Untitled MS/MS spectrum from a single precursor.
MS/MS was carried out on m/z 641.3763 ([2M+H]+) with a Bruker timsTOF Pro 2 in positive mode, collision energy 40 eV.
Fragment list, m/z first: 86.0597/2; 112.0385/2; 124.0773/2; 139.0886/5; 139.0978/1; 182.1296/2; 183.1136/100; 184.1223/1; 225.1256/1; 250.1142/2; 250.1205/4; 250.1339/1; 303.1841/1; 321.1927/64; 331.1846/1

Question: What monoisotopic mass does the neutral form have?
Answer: 320.1848
Question: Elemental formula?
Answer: C16H24N4O3
Question: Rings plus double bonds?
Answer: 7
Question: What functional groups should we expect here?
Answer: amide; morpholine; pyrazole
Question: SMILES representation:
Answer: Cc1n[nH]c(C)c1C1COCCN1C(=O)CC(=O)NCC1CC1
Question: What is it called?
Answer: N-(cyclopropylmethyl)-3-[3-(3,5-dimethyl-1H-pyrazol-4-yl)morpholin-4-yl]-3-oxopropanamide
